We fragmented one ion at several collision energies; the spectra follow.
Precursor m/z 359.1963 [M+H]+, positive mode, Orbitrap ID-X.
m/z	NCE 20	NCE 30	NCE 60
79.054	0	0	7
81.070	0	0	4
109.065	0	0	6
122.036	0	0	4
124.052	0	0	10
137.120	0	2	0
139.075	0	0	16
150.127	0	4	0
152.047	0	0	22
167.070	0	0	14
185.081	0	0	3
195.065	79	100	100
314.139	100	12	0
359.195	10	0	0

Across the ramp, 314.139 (C18H20NO4+) is the base peak at the low end and 195.065 (C10H11O4+) at the high end.
Question: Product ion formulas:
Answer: 314.139 C18H20NO4+; 195.065 C10H11O4+; 167.070 C9H11O3+; 152.047 C8H8O3+; 139.075 C8H11O2+
Question: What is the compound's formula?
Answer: C20H26N2O4
Question: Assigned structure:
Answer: COc1cc(C(=O)NCC(c2ccccc2)N(C)C)cc(OC)c1OC
